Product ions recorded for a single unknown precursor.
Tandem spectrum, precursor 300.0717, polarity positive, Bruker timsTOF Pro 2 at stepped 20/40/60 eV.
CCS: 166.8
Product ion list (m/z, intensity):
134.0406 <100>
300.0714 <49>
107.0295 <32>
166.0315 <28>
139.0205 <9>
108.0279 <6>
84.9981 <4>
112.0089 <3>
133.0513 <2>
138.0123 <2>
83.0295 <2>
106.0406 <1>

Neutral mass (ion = [M+H]+): 300.0717 - 1.0073 = 299.0644 Da.
Mass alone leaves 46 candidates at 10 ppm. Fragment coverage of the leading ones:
C14H10FN5S +1.1 ppm, 100%
C11H11F2N5OS -2.7 ppm, 100%
C11H8F3N5O2 +4.7 ppm, 97%
C13H15ClFN3S -5.0 ppm, 99%
C13H14FNO4S +5.6 ppm, 99%
Tie-break: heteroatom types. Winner C14H10FN5S (+1.1 ppm, RDBE 12); runner-up C11H11F2N5OS needs more element kinds.
Annotated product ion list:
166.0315 C6H6N4S+, loss of C8H5FN
134.0406 C8H5FN+, loss of C6H6N4S
107.0295 C7H4F+, loss of C7H7N5S
Possible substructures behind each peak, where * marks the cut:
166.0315 *Sc1ncnc2c1cnn2C
134.0406 *Cc1cc(C#N)ccc1F
107.0295 *Cc1cc(*)ccc1F
Structure: n1cnc2c(cnn2C)c1SCc1cc(C#N)ccc1F (C14H10FN5S).
